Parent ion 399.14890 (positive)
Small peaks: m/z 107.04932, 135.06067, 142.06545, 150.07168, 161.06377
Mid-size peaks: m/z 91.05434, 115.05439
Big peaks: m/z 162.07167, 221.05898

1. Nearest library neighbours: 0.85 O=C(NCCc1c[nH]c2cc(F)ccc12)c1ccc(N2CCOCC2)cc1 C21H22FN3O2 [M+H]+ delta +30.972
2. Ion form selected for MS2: [M+H]+
3. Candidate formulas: C20H19F5N2O (-0.3 ppm), C17H20F6N2O2 (-3.2 ppm), C12H26F3N2O7P (-3.4 ppm); 77 CHNOPSFCl formulas within 5 ppm
4. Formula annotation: C20H19F5N2O
5. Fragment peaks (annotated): 221.05898 C10H9F4O+, 162.07167 C10H9FN+, 142.06545 C10H8N+, 115.05439 C9H7+, 91.05434 C7H7+
6. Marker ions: 91.05434 = benzyl/tropylium
7. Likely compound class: Tryptamines and derivatives
8. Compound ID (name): Idalopirdine
9. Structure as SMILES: Fc1ccc2c(CCNCc3cccc(OCC(F)(F)C(F)F)c3)c[nH]c2c1
10. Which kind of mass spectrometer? Orbitrap ID-X
11. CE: NCE 60
